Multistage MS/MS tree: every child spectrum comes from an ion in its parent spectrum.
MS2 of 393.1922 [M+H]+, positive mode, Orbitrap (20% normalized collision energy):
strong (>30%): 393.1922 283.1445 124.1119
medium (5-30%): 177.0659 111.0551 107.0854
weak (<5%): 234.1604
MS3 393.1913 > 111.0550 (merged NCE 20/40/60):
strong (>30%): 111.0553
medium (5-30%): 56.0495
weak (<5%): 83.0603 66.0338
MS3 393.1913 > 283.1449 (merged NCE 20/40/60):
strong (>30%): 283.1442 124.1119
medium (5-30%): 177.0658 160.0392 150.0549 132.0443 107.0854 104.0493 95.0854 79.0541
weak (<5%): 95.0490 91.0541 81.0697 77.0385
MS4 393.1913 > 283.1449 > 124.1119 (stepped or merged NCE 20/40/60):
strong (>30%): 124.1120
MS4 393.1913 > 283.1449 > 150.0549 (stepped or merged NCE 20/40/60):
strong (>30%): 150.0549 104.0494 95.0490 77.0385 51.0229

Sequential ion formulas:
C22H25N4O3+ -(C17H18N2O2)-> C5H7N2O+
C22H25N4O3+ -(C5H6N2O)-> C17H19N2O2+ -(C9H5NO2)-> C8H14N+
FORMULA	C22H24N4O3
SMILES	Cc1cnc(OCC23CCCC2CN(C(=O)Cc2noc4ccccc24)C3)nc1
